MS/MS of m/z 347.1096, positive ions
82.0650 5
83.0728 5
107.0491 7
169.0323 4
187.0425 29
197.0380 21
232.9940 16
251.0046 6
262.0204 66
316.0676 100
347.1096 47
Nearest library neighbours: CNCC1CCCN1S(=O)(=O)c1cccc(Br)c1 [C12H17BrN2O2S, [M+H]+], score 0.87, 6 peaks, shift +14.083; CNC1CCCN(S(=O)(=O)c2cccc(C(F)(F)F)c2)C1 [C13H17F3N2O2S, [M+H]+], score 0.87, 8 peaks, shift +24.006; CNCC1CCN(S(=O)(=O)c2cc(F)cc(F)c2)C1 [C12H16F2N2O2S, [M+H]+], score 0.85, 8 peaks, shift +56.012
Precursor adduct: [M+H]+
Mass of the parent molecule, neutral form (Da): 346.1021
Candidate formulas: C14H22N2O4S2 (+0.6 ppm), C19H16F2O4 (+1.9 ppm), C9H14F4N6O4 (+3.1 ppm), C13H18N2O9 (+3.2 ppm), C13H17F2N4O3P (+4.9 ppm); 45 CHNOPSFCl formulas within 5 ppm
Which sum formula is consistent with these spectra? C14H22N2O4S2
Elemental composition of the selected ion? C14H23N2O4S2+
Peak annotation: 316.0676 C13H18NO4S2+, 262.0204 C9H12NO4S2+, 232.9940 C8H9O4S2+, 83.0728 C5H9N+, 82.0650 C5H8N+
Name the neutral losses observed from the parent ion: CH5N (methylamine) to 316.0676
Identify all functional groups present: sulfone, secondary amine, sulfonamide, benzene ring, piperidine
What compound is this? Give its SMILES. CNC1CCN(S(=O)(=O)c2cc(S(C)(=O)=O)ccc2C)CC1
Instrument: Orbitrap ID-X
Energy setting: 30% (normalized)
